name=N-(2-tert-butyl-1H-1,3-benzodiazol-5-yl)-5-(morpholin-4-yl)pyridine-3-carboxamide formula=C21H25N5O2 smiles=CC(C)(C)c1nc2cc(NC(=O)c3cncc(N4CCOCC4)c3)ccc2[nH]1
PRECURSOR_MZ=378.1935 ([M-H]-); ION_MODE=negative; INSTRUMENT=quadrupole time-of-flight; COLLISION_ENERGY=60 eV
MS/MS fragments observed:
1) 158.036 / 0.097
2) 163.088 / 0.082
3) 171.080 / 0.164
4) 171.092 / 0.021
5) 172.087 / 0.415
6) 182.073 / 0.027
7) 187.111 / 0.239
8) 198.067 / 0.767
9) 198.104 / 0.021
10) 214.098 / 0.464
11) 304.119 / 0.053
12) 318.134 / 0.056
13) 320.153 / 0.021
14) 332.151 / 0.024
15) 348.147 / 0.027
16) 362.162 / 1.000
17) 378.194 / 0.031
CCS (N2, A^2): 210.9
